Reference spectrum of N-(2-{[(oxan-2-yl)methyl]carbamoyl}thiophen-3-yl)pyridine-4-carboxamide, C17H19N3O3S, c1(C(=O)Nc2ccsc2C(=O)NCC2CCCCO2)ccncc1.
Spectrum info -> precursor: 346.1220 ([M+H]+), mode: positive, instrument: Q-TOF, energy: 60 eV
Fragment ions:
STRONG (above 30% of base peak): 231.0229 [C11H7N2O2S+], 203.0286 [C10H7N2OS+], 151.9812 [C6H2NO2S+]. MEDIUM (5-30%): 79.0424 [C5H5N+], 106.0298 [C6H4NO+], 78.0342 [C5H4N+], 187.0339 [C10H7N2S+], 185.0173 [C10H5N2S+].
